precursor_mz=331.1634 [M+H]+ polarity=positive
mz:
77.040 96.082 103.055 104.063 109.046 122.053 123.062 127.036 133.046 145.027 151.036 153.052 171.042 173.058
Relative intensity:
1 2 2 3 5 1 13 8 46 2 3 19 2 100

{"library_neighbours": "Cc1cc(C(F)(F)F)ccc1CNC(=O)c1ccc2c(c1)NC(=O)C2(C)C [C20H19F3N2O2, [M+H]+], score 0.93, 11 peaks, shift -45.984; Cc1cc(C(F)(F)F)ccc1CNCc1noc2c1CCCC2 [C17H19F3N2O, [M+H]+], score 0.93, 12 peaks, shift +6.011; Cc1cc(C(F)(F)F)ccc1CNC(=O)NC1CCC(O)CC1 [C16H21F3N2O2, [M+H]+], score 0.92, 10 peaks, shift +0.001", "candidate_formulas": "C16H21F3N2O2 (+1.9 ppm), C13H23ClN6O2 (-3.0 ppm), C15H26ClF3O2 (-3.7 ppm), C19H20F2N2O (+5.3 ppm); 46 CHNOPSFCl formulas within 10 ppm", "formula": "C16H21F3N2O2", "fragments": "173.058 C9H8F3+", "smiles": "Cc1cc(CN2CCCC(O)(CC(N)=O)C2)ccc1C(F)(F)F", "instrument": "Bruker timsTOF Pro 2", "collision_energy": "60 eV", "ccs": "174.7"}
